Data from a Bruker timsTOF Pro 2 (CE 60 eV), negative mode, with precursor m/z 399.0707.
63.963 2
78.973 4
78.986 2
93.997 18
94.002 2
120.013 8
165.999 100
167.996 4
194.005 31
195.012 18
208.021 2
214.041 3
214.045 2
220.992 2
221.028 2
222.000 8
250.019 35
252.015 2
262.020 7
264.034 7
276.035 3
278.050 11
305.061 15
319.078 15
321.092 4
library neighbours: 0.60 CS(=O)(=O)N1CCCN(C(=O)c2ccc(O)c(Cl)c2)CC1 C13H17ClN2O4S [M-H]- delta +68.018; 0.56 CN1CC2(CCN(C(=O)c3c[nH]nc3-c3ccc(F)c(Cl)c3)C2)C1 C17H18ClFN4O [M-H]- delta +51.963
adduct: [M-H]-
formula: C16H18ClFN4O3S
precursor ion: C16H17ClFN4O3S-
fragments: 305.061 C14H11ClFN4O-, 250.019 C11H6ClFN3O-, 93.997 CH4NO2S-
smiles: CC1CN(C(=O)c2c[nH]nc2-c2ccc(F)c(Cl)c2)CCN1S(C)(=O)=O
